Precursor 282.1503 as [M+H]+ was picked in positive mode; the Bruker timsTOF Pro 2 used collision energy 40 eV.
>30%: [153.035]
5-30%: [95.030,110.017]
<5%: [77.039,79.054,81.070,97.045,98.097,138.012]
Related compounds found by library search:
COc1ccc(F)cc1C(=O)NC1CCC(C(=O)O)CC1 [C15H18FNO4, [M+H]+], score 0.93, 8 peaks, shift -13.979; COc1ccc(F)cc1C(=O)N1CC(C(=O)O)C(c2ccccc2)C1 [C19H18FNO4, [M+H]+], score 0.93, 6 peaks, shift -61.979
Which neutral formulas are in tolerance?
C15H20FNO3 (+1.1 ppm), C8H20FN7OS (-1.4 ppm), C18H19NO2 (+5.1 ppm), C10H23N3O4S (+7.5 ppm), C13H17F2N5 (-7.7 ppm); 17 CHNOPSFCl formulas within 10 ppm
Suggest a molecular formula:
C15H20FNO3
What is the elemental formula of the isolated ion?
C15H21FNO3+
Peak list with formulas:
153.035 C8H6FO2+; 110.017 C6H3FO+; 97.045 C6H6F+; 95.030 C6H4F+; 81.070 C6H9+
Proposed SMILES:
COCC1(CCNC(=O)c2cc(F)ccc2OC)CC1
What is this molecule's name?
5-fluoro-2-methoxy-N-{2-[1-(methoxymethyl)cyclopropyl]ethyl}benzamide
